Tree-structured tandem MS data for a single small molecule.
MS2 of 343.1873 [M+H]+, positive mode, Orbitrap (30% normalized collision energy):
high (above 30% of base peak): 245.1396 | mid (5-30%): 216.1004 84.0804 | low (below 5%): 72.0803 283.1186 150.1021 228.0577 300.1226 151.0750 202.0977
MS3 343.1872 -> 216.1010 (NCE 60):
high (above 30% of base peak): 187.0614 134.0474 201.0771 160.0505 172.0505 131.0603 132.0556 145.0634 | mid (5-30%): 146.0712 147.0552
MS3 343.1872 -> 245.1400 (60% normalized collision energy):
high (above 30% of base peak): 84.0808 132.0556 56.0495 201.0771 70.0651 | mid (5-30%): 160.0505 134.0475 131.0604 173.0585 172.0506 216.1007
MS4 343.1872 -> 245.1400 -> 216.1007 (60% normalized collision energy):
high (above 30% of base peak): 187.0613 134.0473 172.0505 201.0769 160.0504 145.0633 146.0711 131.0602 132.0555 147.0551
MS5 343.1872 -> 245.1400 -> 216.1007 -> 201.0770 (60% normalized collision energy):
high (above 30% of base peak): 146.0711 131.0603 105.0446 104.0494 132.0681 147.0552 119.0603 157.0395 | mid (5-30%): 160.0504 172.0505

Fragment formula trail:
C17H23N6O2+ -(C4H6N2O)-> C13H17N4O+ -(C2H5)-> C11H12N4O+ -(CH3)-> C10H9N4O+
Question: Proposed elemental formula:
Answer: C17H22N6O2
Question: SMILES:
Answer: CCc1noc(C(C)N2CCN(c3cccc4[nH]c(=O)[nH]c34)CC2)n1
